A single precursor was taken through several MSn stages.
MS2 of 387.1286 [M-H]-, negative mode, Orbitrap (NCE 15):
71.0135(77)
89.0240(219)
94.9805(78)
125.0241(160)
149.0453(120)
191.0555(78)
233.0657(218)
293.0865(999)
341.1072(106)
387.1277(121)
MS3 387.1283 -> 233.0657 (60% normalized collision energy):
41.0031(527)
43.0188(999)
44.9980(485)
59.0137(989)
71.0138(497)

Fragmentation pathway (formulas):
C17H23O10- -(C8H10O3)-> C9H13O7-
Which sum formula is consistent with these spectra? C17H24O10
Chemical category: Carbohydrates and carbohydrate conjugates
Predicted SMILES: OCC1(O)COC(OCC2OC(Oc3ccccc3)C(O)C(O)C2O)C1O
